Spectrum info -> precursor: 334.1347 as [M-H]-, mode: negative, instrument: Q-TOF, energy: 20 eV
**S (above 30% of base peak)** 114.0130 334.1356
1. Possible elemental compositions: C15H18F5N3 (-0.3 ppm), C15H21N5O2S (+1.1 ppm), C10H22ClN9S (+3.7 ppm), C13H26N3O3PS (-3.8 ppm), C15H26FNO2S2 (+9.2 ppm); 46 CHNOPSFCl formulas within 10 ppm
2. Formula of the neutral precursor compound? C15H21N5O2S
3. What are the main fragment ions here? 114.0130 C3H4N3S-
4. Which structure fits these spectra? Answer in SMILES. COc1ccccc1C(CNC(=O)Nc1nnc(C)s1)N(C)C
